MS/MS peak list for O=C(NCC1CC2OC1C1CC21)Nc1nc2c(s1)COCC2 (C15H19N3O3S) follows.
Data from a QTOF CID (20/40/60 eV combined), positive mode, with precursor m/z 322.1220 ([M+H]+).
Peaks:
dominant, >30%	127.0329 [C5H7N2S+]; 140.1074 [C8H14NO+]; 157.0437 [C6H9N2OS+]; 183.0229
intermediate, 5-30%	100.0218 [C4H6NS+]; 105.0702 [C8H9+]; 123.0808 [C8H11O+]; 129.0288; 153.0125 [C6H5N2OS+]; 322.1224 [C15H20N3O3S+]
minor, <5%	79.0544 [C6H7+]; 95.0857 [C7H11+]
